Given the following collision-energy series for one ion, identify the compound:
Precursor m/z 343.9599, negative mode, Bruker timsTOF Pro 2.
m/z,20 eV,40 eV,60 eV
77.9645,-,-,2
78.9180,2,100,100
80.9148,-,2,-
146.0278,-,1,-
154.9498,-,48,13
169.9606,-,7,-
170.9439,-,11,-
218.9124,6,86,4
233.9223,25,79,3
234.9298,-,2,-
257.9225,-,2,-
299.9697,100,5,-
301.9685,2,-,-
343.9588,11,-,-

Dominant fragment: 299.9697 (C11H11BrNO2S-) at low energy, 78.9180 (Br-) at high energy.
- Selected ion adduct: [M-H]-
- Assign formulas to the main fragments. 299.9697 C11H11BrNO2S-; 233.9223 C6H5BrNO2S-; 218.9124 C6H4BrO2S-; 170.9439 C6H4BrO-; 154.9498 C6H4Br-; 78.9180 Br-
- Provide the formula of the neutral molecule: C12H12BrNO4S
- Which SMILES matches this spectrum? O=C(O)c1ccc(S(=O)(=O)NC2CC=CC2)c(Br)c1
